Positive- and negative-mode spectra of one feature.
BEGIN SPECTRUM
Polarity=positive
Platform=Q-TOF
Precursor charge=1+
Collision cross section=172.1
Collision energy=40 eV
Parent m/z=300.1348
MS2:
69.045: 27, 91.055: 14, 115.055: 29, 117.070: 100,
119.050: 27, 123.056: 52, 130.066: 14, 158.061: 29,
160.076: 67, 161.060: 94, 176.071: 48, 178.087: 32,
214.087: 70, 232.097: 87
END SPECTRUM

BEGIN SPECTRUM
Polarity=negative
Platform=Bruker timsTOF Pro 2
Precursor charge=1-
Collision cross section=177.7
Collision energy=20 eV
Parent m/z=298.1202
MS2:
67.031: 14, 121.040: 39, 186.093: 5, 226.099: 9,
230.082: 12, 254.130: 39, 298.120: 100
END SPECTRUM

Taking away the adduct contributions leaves 299.1275 from 300.1348 as [M+H]+; 299.1275 from 298.1202 as [M-H]-.
1. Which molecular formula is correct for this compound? C16H17N3O3
2. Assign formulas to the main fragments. from the [M-H]- precursor, 254.130 C15H16N3O-; 230.082 C13H12NO3-; 226.099 C13H12N3O-; 121.040 C6H5N2O-; 67.031 C3H3N2-
3. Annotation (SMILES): O=C(O)c1cccc2c1CCN(C(=O)CCn1cccn1)C2
